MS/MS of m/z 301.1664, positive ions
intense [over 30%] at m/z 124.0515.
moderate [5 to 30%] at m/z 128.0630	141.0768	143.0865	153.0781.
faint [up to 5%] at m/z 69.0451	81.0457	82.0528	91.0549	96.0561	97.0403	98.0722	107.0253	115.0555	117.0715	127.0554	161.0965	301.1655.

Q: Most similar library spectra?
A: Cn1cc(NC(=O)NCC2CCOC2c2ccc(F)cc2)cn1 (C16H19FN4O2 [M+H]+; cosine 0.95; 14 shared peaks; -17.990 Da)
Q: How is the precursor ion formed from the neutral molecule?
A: [M+H]+
Q: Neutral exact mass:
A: 300.1586
Q: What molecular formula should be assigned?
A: C16H20N4O2
Q: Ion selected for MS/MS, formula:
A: C16H21N4O2+
Q: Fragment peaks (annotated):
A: 153.0781 C6H9N4O+, 143.0865 C11H11+, 141.0768 C5H9N4O+, 128.0630 C10H8+, 124.0515 C5H6N3O+, 96.0561 C4H6N3+, 81.0457 C4H5N2+
Q: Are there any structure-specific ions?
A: 91.0549 = benzyl/tropylium
Q: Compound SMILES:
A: Cn1cc(NC(=O)NCC2CCOC2c2ccccc2)cn1
Q: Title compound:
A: 3-(1-methyl-1H-pyrazol-4-yl)-1-{[(2S,3R)-2-phenyloxolan-3-yl]methyl}urea
Q: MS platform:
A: Bruker timsTOF Pro 2
Q: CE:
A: stepped 20/40/60 eV
Q: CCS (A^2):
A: 175.6
